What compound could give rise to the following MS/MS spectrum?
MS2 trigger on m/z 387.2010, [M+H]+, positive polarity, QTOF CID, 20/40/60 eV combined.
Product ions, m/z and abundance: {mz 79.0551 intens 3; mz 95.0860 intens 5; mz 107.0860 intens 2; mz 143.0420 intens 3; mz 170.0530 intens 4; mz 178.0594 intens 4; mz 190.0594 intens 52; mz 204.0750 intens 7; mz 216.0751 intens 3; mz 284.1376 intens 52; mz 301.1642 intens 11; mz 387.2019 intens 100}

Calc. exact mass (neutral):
386.1930
What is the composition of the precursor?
C18H26F3N4O2+
What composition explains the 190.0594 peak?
C7H7F3N3+
Mass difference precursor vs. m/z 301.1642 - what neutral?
C4H6O2
Molecular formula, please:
C18H25F3N4O2
What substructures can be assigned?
amide, methoxy, pyrrolidine, pyrimidine, trifluoromethyl
Give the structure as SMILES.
COCCC(=O)NC1CCC2CN(c3nc(C)cc(C(F)(F)F)n3)CC2C1
